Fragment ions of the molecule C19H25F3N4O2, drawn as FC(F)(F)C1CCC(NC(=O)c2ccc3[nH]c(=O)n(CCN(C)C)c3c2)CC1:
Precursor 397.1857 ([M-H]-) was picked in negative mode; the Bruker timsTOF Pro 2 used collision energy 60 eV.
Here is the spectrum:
117.046 , 16 (C7H5N2-); 132.033 , 31 (C7H4N2O-); 133.041 , 86; 145.040 , 10 (C8H5N2O-); 159.056 , 10 (C9H7N2O-); 175.039 , 8 (C8H6F3O-); 176.046 , 6 (C8H6N3O2-); 188.045 , 10; 204.114 , 18 (C11H14N3O-); 247.117 , 3; 310.117 , 13 (C15H15F3N3O-); 325.103 , 38; 326.114 , 23 (C15H15F3N3O2-); 338.113 , 100 (C16H15F3N3O2-); 352.131 , 3 (C17H17F3N3O2-); 397.187 , 3 (C19H24F3N4O2-)
